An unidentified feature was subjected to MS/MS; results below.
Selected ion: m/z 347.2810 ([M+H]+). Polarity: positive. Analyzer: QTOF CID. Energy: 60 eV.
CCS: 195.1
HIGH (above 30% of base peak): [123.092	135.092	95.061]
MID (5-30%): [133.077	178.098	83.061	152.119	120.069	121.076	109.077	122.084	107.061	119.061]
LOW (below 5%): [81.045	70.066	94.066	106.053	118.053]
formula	C20H34N4O
smiles	Cn1ccnc1C1CCN(C(=O)NC2CCCC(C(C)(C)C)CC2)C1
